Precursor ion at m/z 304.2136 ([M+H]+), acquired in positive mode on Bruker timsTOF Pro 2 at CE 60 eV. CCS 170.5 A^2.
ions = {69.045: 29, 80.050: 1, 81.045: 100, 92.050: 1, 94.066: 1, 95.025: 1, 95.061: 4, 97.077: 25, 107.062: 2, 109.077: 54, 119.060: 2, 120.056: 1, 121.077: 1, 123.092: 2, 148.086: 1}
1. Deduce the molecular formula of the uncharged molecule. C16H25N5O
2. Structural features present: secondary amine, imidazole, pyrazole
3. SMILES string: CCn1cncc1CNC1CCOC1c1ccnn1C(C)C
